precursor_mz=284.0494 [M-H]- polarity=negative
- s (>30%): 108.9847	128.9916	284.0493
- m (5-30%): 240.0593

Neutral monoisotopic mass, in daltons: 285.0568
Formula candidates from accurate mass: C13H13ClFNO3 (-0.4 ppm), C11H9F2N3O4 (+2.0 ppm), C10H14ClF2NO4 (-4.4 ppm), C10H7N9S (+7.6 ppm); 41 CHNOPSFCl formulas within 10 ppm
State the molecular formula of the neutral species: C13H13ClFNO3
Which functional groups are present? carboxylic acid; amide; benzene ring; pyrrolidine; aryl fluoride; aryl chloride
Tentative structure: C1CN(C(=O)c2ccc(Cl)cc2F)CC1(C)C(=O)O
Which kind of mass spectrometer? Bruker timsTOF Pro 2
Energy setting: stepped 20/40/60 eV
CCS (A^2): 164.8
